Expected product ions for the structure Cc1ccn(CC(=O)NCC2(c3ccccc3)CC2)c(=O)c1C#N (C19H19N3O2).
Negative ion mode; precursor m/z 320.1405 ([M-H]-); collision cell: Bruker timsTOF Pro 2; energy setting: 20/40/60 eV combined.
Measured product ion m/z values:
strong (>30%): 132.033 320.141
medium (5-30%): 89.015 145.041 147.057 173.035
weak (<5%): 104.038 105.022 118.030
CCS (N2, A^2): 172.9
